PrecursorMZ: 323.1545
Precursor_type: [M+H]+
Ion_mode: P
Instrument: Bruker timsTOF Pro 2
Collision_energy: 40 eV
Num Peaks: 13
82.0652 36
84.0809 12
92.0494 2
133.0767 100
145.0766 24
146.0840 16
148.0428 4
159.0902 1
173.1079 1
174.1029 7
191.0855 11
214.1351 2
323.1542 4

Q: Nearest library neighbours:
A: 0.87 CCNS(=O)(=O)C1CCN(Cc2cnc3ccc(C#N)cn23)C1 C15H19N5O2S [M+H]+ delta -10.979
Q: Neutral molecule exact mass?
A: 322.1463
Q: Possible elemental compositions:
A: C12H20F6N2O (-2.4 ppm), C15H22N4O2S (+2.7 ppm), C13H24FN2O4P (+4.5 ppm); 39 CHNOPSFCl formulas within 10 ppm
Q: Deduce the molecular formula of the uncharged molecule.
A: C15H22N4O2S
Q: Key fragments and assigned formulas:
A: 174.1029 C10H12N3+, 148.0428 C5H10NO2S+, 146.0840 C9H10N2+, 145.0766 C9H9N2+, 133.0767 C8H9N2+, 84.0809 C5H10N+, 82.0652 C5H8N+
Q: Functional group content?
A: tertiary amine, sulfonamide, pyridine, pyrrolidine, imidazole
Q: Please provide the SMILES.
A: CCNS(=O)(=O)C1CCN(Cc2cnc3c(C)cccn23)C1
